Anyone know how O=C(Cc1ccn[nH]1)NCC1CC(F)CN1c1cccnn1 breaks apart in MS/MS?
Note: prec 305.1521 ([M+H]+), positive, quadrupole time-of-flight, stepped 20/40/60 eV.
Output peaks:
305.153 (100), 285.147 (9), 197.121 (24), 180.094 (77), 160.088 (44), 133.074 (2), 132.059 (4), 120.058 (3), 109.041 (4), 82.066 (6), 81.046 (10), 80.050 (2)
Ion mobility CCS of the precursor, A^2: 168.4
